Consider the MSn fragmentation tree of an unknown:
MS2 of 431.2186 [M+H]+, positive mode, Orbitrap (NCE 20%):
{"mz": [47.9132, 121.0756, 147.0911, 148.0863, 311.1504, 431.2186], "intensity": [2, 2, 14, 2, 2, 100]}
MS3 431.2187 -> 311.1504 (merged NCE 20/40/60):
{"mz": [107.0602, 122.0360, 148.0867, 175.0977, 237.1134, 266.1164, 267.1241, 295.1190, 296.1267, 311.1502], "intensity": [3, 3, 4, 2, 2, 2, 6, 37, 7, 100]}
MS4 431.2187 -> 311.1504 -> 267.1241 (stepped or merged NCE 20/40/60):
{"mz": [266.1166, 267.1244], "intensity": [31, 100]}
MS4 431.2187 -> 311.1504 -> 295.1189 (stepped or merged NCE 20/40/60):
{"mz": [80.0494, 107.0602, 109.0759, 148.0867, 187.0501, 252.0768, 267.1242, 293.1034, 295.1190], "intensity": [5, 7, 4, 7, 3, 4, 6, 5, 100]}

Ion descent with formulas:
C24H27N6O2+ -(C7H8N2)-> C17H19N4O2+ -(C2H4O)-> C15H15N4O+
C24H27N6O2+ -(C7H8N2)-> C17H19N4O2+ -(CH4)-> C16H15N4O2+
1. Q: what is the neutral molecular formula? C24H26N6O2
2. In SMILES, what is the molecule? O(C)c1ccc(-c2cc3nc(C)cc(N4CCN(c5ccccn5)CC4)n3n2)cc1OC
